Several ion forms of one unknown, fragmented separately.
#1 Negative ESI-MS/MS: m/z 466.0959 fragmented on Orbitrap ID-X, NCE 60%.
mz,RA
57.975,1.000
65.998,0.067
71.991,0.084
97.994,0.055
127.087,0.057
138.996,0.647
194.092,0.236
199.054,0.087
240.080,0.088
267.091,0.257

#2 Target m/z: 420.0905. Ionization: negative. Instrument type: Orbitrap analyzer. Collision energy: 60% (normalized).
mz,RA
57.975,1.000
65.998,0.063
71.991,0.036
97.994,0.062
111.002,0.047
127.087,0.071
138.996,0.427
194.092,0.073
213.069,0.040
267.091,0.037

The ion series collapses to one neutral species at 421.0977 from 466.0959 as [M+HCOO]-; 421.0978 from 420.0905 as [M-H]-.
FORMULA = C18H20ClN5O3S
FRAGMENTS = from the [M+HCOO]- precursor, 138.996 C7H4ClO-, 97.994 C3H2N2S-
NAME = 1-[2-(2-{[(4-CHLOROPHENYL)CARBAMOYL]AMINO}-1,3-THIAZOL-4-YL)ACETYL]PIPERIDINE-4-CARBOXAMIDE
SMILES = NC(=O)C1CCN(C(=O)Cc2csc(NC(=O)Nc3ccc(Cl)cc3)n2)CC1
